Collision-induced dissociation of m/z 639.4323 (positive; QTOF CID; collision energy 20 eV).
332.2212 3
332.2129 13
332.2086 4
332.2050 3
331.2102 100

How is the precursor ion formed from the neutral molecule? [2M+Na]+. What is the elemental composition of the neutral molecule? C16H28N4O2. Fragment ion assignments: 331.2102 C16H28N4NaO2+.
